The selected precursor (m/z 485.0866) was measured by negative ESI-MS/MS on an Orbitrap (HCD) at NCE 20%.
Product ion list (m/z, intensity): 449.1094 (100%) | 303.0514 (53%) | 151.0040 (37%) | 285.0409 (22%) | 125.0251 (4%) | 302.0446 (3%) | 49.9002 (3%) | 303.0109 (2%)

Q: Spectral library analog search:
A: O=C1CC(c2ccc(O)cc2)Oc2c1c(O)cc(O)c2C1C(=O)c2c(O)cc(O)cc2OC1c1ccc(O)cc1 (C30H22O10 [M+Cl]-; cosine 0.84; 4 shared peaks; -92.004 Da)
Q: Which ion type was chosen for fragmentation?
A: [M+Cl]-
Q: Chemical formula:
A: C21H22O11
Q: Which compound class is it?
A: Flavonoid glycosides
Q: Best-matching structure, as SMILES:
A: Oc1ccc(C2Oc3cc(O)cc(O)c3C(=O)C2OC2OC(C)C(O)C(O)C2O)cc1O
Q: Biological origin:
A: Smilax glabra, Vitis vinifera and 20 more
